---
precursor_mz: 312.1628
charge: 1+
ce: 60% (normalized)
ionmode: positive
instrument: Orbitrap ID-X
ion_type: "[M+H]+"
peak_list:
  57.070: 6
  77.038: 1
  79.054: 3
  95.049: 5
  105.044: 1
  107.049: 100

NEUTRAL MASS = 311.1555
FORMULA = C16H25NO3S
SMILES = CCCCOc1ccc(CNC2(C)CCS(=O)(=O)C2)cc1
NAME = 3-{[(4-butoxyphenyl)methyl]amino}-3-methyl-1lambda6-thiolane-1,1-dione
